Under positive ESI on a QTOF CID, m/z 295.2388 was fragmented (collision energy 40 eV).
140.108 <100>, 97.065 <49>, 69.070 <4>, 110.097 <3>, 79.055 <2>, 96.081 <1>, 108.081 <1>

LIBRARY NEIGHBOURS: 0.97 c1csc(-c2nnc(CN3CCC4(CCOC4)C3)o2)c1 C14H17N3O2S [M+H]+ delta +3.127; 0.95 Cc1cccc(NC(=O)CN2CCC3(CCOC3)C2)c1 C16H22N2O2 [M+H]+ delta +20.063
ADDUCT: [M+H]+
FORMULA: C17H30N2O2
FRAGMENTS: 140.108 C8H14NO+, 97.065 C6H9O+, 69.070 C5H9+
RDBE: 4
GROUPS: amide; tertiary amine; pyrrolidine
SMILES: C1CCCCC1CCNC(=O)CN1CCC2(CCOC2)C1
